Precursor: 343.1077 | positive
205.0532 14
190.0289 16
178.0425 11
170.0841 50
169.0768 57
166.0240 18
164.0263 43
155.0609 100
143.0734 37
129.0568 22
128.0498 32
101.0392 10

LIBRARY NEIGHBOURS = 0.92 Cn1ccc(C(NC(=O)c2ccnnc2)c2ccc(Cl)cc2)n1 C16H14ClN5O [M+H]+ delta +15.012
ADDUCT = [M+H]+
NEUTRAL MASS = 342.0996
FORMULA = C16H15ClN6O
NAME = 3-amino-N-[(4-chlorophenyl)(1-methyl-1H-pyrazol-3-yl)methyl]pyrazine-2-carboxamide
SMILES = Cn1ccc(C(NC(=O)c2nccnc2N)c2ccc(Cl)cc2)n1
INSTRUMENT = Bruker timsTOF Pro 2
COLLISION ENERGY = 60 eV
CCS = 190.5
